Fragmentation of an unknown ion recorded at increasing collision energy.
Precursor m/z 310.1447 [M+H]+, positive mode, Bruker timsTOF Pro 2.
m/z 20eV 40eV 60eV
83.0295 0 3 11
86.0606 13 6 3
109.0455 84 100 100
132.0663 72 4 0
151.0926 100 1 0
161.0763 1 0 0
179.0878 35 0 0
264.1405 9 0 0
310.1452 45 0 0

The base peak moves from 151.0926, C10H12F+, at the lowest energy to 109.0455, C7H6F+, at the highest.
fragments: 179.0878 C11H12FO+, 151.0926 C10H12F+, 132.0663 C5H10NO3+, 109.0455 C7H6F+, 86.0606 C4H8NO+
formula: C16H20FNO4
smiles: OC(=O)C1CN(C(=O)C(C)CCc2ccccc2F)CCO1
